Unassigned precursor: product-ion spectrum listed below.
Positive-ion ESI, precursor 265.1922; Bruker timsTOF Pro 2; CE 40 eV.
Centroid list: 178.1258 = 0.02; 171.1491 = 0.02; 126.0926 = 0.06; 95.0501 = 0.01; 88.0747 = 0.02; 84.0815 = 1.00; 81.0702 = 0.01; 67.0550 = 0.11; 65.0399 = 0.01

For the [M+H]+ case the neutral comes to 265.1922 - 1.0073 = 264.1849 Da.
Q: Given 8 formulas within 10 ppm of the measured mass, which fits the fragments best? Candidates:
C12H25FN2O3 0.0 ppm, 86%
C8H24N8S +1.7 ppm, 94%
C15H24N2O2 +4.3 ppm, 98%
C10H22F2N6 -9.4 ppm, 93%
Evidence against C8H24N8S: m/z 126.0926 is matched only by C7H12NO+ from C15H24N2O2.
Top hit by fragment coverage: C15H24N2O2 [+4.3 ppm, RDBE 5]
Interpreting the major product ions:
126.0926 C7H12NO+, loss of C8H13NO
84.0815 C5H10N+, loss of C10H15NO2; tetrahydropyridinium (piperidine type)
67.0550 C5H7+, loss of C10H18N2O2
Fragment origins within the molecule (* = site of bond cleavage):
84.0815 *C1CCCCN1*
67.0550 *C1CC=CC1
Output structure CCNC(=O)CC1CCCCN1C(=O)C1CC=CC1, formula C15H24N2O2.
